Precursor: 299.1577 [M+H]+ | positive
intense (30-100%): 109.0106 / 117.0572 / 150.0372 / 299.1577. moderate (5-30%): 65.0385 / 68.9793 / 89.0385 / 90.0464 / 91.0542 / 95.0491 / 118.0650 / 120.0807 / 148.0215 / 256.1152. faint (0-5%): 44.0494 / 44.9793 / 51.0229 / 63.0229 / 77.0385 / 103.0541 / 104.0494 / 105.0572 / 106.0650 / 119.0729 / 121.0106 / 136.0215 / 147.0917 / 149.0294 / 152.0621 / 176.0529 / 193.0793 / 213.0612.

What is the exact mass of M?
298.1504
Elemental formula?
C18H22N2S
Write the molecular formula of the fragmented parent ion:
C18H23N2S+
Present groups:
secondary amine; aniline nitrogen; benzene ring; piperazine
Q: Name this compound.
Vortioxetine
Inferred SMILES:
Cc1ccc(Sc2ccccc2N2CCNCC2)c(C)c1
MS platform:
Orbitrap ID-X, MSn scans merged into one pseudo-MS2
Which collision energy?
merged NCE 20/30/40/45/60
